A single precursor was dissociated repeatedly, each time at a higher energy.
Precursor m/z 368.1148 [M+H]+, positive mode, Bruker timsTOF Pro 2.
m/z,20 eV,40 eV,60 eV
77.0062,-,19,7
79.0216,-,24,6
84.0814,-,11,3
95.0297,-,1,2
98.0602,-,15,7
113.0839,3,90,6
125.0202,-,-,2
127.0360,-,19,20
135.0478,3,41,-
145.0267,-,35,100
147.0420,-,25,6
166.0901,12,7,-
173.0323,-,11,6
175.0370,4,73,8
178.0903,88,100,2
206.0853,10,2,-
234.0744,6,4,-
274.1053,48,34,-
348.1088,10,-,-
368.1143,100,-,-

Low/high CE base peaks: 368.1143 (C15H21F3NO4S+) / 145.0267 (C7H4F3+).
1. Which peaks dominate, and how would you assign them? 274.1053 C13H15F3NO2+, 178.0903 C7H16NO2S+, 175.0370 C8H6F3O+, 166.0901 C6H16NO2S+, 147.0420 C7H6F3+, 145.0267 C7H4F3+, 135.0478 C5H11O2S+, 113.0839 C6H11NO+
2. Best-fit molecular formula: C15H20F3NO4S
3. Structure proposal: CCS(=O)(=O)CC(C)N(C)C(=O)COc1ccc(C(F)(F)F)cc1
